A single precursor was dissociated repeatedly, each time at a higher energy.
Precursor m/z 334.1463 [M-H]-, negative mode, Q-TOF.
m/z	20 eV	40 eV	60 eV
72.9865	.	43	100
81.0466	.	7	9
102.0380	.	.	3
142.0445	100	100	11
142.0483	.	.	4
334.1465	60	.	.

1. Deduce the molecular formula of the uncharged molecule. C14H21N7OS
2. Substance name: 3-(5-propyl-1,3,4-thiadiazol-2-yl)-1-({5H,6H,7H,8H,9H-[1,2,4]triazolo[4,3-a]azepin-3-yl}methyl)urea
3. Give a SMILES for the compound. CCCc1nnc(NC(=O)NCc2nnc3n2CCCCC3)s1
